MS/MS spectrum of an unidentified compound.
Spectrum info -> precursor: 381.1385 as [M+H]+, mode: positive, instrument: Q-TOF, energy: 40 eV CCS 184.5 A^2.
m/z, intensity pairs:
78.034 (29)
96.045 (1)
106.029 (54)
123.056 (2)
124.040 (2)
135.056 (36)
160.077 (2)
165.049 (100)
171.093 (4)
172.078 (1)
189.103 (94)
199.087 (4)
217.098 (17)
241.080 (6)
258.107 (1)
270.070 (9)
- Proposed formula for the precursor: C20H21N4O2S+
- Which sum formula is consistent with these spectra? C20H20N4O2S
- What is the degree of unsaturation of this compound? 13
- Functional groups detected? amide; benzene ring; pyridine; piperidine; thiazole
- Putative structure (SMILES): Cc1cccc2sc(NC(=O)C3CCN(C(=O)c4ccccn4)CC3)nc12
- Exam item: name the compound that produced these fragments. N-(4-methyl-1,3-benzothiazol-2-yl)-1-(pyridine-2-carbonyl)piperidine-4-carboxamide
